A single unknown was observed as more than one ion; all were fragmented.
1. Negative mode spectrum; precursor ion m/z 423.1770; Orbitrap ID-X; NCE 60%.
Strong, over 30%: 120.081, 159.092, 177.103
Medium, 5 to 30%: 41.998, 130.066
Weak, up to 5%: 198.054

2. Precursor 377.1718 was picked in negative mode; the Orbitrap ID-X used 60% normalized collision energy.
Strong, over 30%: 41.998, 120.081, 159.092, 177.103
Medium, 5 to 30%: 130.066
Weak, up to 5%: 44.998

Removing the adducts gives 378.1788 from 423.1770 as [M+HCOO]-; 378.1791 from 377.1718 as [M-H]-.
Formula	C20H22N6O2
Fragments	from the [M-H]- precursor, 177.103 C10H13N2O-; 159.092 C10H11N2-; 130.066 C9H8N-; 120.081 C8H10N-; 41.998 CNO-
Smiles	Cc1cccc(C)c1NC(=O)CNC(=O)NCc1ccnc(-n2ccnc2)c1
